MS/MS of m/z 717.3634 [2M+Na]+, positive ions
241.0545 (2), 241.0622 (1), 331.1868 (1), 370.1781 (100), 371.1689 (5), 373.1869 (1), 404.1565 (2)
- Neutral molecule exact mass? 347.1879
- Assigned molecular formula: C15H29N3O4S
- Instrument: Bruker timsTOF Pro 2
- Which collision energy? stepped 20/40/60 eV
- CCS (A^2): 261.6
